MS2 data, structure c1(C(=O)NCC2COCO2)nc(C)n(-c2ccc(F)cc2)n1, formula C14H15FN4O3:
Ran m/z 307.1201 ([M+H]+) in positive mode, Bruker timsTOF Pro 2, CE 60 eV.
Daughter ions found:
tall (30-100%) at m/z 83.029; 95.029; 135.036.
medium (5-30%) at m/z 107.029; 108.025; 123.035; 204.057.
short (0-5%) at m/z 75.024; 203.073.
